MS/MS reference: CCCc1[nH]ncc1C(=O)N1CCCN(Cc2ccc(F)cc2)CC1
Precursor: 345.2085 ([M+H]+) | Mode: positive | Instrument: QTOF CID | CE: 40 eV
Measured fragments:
137.072:100[C7H9N2O+] 109.045:45[C7H6F+] 209.146:19[C12H18FN2+] 119.061:6 189.140:4 109.077:3 99.092:3[C5H11N2+]
